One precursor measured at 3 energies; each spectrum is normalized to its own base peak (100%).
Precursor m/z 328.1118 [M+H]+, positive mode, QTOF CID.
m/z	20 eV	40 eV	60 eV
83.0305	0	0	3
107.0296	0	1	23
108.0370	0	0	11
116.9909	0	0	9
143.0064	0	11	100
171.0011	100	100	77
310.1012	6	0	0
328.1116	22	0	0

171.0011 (C8H5ClFO+) is most intense at low collision energy but is overtaken by 143.0064 (C7H5ClF+) at high collision energy.
Question: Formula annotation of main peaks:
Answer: 171.0011 C8H5ClFO+, 143.0064 C7H5ClF+, 108.0370 C7H5F+, 107.0296 C7H4F+
Question: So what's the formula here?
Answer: C16H19ClFNO3
Question: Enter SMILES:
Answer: Cc1cc(C(=O)N2CCCC(CCC(=O)O)C2)c(Cl)cc1F
